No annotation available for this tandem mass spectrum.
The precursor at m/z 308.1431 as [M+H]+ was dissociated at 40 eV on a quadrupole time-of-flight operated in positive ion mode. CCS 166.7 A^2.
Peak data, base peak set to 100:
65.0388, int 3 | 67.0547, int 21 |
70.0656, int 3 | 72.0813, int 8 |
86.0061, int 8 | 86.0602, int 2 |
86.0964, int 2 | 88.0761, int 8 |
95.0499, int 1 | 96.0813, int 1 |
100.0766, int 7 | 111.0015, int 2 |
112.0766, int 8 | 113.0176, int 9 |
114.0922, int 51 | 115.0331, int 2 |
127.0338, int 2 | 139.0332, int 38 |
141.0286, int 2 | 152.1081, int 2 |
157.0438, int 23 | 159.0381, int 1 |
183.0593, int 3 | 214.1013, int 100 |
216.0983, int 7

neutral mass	307.1354
precursor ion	C15H22N3O2S+
fragments	214.1013 C9H16N3OS+; 157.0438 C6H9N2OS+; 139.0332 C6H7N2S+; 114.0922 C6H12NO+; 67.0547 C5H7+
formula	C15H21N3O2S
smiles	CN1CCOC(CN(C(=O)C2CC=CC2)c2nccs2)C1
